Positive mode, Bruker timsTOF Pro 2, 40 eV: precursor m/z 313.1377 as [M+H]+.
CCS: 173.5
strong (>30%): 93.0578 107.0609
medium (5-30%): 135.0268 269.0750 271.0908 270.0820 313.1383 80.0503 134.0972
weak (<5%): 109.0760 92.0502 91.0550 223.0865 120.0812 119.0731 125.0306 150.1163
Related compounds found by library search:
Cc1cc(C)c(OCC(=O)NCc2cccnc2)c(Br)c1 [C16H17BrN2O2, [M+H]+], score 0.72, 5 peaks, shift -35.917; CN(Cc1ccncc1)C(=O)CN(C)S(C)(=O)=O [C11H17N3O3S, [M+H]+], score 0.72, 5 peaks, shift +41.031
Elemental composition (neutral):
C18H20N2OS
Peak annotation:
271.0908 C15H15N2OS+, 269.0750 C15H13N2OS+, 135.0268 C8H7S+, 107.0609 C6H7N2+, 93.0578 C6H7N+
Report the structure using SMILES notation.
CC(C)C(NC(=O)C1CSc2ccccc21)c1ccncc1
